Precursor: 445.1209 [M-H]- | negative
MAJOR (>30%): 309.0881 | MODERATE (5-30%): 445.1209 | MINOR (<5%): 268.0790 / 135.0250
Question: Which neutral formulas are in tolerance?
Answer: C25H19FN2O5 (+0.8 ppm), C14H23F4N6O2PS (+1.1 ppm), C20H28ClO7P (+4.6 ppm); 145 CHNOPSFCl formulas within 5 ppm
Question: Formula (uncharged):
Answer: C25H19FN2O5
Question: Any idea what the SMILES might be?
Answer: O=C(Cc1ccc(F)cc1)Nc1c(C(=O)Nc2ccc3c(c2)OCCO3)oc2ccccc12
Question: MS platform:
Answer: Orbitrap ID-X
Question: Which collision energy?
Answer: 20% (normalized)
